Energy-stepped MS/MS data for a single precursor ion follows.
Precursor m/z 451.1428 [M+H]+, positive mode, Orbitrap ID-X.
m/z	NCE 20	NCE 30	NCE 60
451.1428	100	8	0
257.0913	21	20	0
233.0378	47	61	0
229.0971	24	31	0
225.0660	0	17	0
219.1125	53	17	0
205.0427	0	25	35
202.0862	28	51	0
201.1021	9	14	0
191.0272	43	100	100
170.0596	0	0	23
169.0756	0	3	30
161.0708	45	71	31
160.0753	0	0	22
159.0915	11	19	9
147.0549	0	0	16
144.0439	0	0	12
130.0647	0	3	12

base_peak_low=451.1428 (C23H23N4O4S+); base_peak_high=191.0272 (C9H7N2OS+)
FORMULA: C23H22N4O4S
SMILES: COC(=O)C(Cc1c[nH]c2ccccc12)NC(=O)CSCc1nc(=O)c2ccccc2[nH]1
